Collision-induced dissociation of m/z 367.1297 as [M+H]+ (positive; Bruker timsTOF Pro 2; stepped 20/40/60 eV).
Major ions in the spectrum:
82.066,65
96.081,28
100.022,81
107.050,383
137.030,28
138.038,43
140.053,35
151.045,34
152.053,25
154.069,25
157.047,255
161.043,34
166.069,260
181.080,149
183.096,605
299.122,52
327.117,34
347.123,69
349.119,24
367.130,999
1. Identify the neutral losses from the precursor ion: FH (hydrogen fluoride) to 347.123
2. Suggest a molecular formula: C18H20F2N2O2S
3. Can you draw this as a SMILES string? Cc1cnc(C2CCN(C(=O)Cc3ccc(OC(F)F)cc3)CC2)s1
